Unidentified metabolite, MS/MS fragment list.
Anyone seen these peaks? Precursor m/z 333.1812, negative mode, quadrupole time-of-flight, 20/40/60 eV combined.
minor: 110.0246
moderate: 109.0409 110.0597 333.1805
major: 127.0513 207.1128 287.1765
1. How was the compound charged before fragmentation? [M+HCOO]-
2. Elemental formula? C17H24N2O2
3. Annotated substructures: amide
4. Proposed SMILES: O=C(NC1CC=CCC1)C1CC1C(=O)NC1CC=CCC1
